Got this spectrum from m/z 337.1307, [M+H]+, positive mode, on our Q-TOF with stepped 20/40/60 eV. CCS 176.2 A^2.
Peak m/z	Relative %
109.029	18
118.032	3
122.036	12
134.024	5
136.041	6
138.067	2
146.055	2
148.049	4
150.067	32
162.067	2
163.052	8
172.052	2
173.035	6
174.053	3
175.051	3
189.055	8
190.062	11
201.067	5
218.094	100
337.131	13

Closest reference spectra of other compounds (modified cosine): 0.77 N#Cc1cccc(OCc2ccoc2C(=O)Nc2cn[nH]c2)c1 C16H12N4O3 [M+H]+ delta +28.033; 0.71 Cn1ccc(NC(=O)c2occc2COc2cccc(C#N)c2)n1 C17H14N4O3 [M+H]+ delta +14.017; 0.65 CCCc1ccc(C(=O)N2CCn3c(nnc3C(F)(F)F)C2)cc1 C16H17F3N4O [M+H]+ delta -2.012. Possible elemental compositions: C13H19F3N4OS (+0.8 ppm), C18H16N4O3 (+3.5 ppm), C13H14F2N8O (-7.3 ppm); 65 CHNOPSFCl formulas within 10 ppm. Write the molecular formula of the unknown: C18H16N4O3. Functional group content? amide; nitrile; benzene ring; furan; pyrazole. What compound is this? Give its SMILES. CCn1cc(NC(=O)c2occc2COc2cccc(C#N)c2)cn1.
